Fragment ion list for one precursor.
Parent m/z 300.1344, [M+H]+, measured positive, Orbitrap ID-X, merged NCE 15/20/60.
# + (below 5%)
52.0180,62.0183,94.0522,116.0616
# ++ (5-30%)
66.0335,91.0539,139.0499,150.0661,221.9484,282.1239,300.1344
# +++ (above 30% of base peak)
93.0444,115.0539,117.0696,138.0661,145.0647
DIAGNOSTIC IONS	91.0539 = benzyl/tropylium
FORMULA	C16H17N3O3
RDBE	10
SMILES	Cc1cc(C(=O)NCC(Cc2ccccc2)C(=O)O)ncn1
NAME	2-benzyl-3-[(6-methylpyrimidin-4-yl)formamido]propanoic acid
